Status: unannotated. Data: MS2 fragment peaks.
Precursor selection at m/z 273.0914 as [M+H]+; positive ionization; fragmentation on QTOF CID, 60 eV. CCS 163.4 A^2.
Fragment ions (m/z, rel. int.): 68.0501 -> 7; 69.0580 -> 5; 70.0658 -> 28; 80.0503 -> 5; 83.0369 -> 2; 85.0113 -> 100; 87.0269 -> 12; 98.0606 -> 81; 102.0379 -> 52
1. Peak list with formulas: 102.0379 C4H8NS+, 98.0606 C5H8NO+, 87.0269 C4H7S+, 85.0113 C4H5S+, 80.0503 C5H6N+, 70.0658 C4H8N+, 69.0580 C4H7N+, 68.0501 C4H6N+
2. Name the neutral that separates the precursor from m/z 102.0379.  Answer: C7H9NO4
3. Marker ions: 70.0658 = pyrrolinium (proline/pyrrolidine immonium)
4. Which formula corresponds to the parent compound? C11H16N2O4S
5. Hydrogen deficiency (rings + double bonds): 5
6. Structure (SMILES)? CN1CC(C(=O)NC2(C(=O)O)CCSC2)CC1=O
